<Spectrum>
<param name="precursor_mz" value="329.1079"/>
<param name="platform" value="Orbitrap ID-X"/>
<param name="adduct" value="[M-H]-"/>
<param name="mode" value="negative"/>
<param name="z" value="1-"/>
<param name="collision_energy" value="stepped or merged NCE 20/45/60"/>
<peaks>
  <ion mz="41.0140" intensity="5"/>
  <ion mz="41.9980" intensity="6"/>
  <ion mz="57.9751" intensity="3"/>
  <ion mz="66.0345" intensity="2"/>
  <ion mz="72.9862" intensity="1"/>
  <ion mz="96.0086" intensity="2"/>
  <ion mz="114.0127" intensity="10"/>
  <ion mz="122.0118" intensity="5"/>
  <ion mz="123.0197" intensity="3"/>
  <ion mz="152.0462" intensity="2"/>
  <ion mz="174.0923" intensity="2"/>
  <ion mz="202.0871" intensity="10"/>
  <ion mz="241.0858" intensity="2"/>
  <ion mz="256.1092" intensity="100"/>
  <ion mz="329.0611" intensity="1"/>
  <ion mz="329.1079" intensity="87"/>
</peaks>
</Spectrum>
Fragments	202.0871 C12H12NO2-; 114.0127 C3H4N3S-; 41.9980 CNO-
Diagnostic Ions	41.9980 = cyanate
Formula	C16H18N4O2S
Smiles	Cc1nnc(NC(=O)C2CC(=O)N(C(C)c3ccccc3)C2)s1
